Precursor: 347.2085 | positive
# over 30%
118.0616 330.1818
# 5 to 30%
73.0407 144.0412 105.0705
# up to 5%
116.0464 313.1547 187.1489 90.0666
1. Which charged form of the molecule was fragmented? [M+H]+
2. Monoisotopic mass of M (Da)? 346.2005
3. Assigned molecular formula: C18H26N4O3
4. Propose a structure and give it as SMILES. Cc1ccccc1C1(CNC(=O)NC(C(N)=O)C(N)=O)CCCCC1
5. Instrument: Bruker timsTOF Pro 2
6. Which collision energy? 20 eV
7. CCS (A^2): 178.0
